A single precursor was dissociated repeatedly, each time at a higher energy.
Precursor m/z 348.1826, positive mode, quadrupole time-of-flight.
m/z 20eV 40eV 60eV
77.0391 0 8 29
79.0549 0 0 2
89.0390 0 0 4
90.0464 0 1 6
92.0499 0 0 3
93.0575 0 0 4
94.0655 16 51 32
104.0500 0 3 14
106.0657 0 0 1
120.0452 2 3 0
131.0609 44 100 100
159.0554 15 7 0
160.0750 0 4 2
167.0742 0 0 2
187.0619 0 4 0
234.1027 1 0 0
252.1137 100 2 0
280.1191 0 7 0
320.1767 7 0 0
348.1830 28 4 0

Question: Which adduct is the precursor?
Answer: [M+H]+
Question: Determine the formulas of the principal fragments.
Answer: 104.0500 C7H6N+, 94.0655 C6H8N+, 77.0391 C6H5+
Question: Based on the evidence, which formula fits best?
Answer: C20H21N5O
Question: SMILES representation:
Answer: O=C(Cc1ccc(-n2cnnn2)cc1)N(c1ccccc1)C1CCCC1
